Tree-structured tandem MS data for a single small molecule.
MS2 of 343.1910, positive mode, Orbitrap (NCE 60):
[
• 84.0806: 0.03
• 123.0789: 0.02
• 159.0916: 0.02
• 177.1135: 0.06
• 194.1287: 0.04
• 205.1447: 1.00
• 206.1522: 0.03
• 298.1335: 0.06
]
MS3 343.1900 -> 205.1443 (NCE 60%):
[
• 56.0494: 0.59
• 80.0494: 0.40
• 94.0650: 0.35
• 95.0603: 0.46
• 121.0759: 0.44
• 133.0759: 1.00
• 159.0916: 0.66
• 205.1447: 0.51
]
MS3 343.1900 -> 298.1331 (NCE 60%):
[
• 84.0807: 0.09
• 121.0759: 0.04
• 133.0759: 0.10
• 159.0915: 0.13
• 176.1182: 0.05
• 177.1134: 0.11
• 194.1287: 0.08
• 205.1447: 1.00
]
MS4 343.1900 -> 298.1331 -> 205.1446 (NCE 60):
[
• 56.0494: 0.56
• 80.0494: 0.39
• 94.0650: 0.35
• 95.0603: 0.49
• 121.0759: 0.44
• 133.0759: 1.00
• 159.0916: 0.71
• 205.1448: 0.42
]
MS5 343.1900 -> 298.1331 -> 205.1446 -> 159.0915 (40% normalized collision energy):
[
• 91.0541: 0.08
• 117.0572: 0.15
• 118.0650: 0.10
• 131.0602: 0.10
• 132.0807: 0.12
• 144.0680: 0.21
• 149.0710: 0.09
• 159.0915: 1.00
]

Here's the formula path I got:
C14H27N6O2S+ -(C3H10N2O2S)-> C11H17N4+
C14H27N6O2S+ -(C2H7N)-> C12H20N5O2S+ -(CH3NO2S)-> C11H17N4+ -(CH6N2)-> C10H11N2+
Question: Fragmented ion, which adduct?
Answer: [M+H]+
Question: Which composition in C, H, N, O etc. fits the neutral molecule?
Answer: C14H26N6O2S
Question: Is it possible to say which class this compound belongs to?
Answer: Amines
Question: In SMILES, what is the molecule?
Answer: N(C)(C)S(=O)(=O)NCCNc1nc(C)cc(N2CCCCC2)n1
